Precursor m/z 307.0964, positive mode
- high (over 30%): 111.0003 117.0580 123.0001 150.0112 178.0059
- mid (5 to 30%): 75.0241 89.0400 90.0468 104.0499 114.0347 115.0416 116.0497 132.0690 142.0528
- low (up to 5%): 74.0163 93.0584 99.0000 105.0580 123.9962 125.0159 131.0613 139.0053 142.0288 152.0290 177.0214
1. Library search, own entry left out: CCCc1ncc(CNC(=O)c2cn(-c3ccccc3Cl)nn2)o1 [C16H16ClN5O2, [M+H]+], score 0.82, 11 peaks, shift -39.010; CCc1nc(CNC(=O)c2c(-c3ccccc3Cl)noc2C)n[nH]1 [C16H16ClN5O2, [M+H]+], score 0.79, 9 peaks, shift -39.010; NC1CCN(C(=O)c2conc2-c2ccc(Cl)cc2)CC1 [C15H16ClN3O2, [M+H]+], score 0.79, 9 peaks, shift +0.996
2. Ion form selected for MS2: [M+H]+
3. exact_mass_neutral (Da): 306.0884
4. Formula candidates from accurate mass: C14H15ClN4O2 (+2.5 ppm), C12H20ClN2O3P (-2.9 ppm), C12H11F5N4 (-4.1 ppm), C10H19N4O3PS (-7.9 ppm); 63 CHNOPSFCl formulas within 10 ppm
5. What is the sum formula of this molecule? C14H15ClN4O2
6. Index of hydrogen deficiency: 9
7. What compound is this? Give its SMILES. CC1(NC(=O)c2cn(-c3ccccc3Cl)nn2)CCOC1
8. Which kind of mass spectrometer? Bruker timsTOF Pro 2
9. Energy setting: 60 eV
10. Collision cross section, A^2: 171.3
